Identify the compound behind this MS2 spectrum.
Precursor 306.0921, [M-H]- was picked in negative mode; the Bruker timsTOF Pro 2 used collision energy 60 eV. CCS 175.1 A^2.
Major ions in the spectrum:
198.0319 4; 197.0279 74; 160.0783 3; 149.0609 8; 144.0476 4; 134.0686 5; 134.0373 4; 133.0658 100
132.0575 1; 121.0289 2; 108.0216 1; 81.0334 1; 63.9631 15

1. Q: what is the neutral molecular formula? C14H17N3O3S
2. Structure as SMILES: CCn1cc(NS(=O)(=O)c2ccc3c(c2)CC(C)O3)cn1
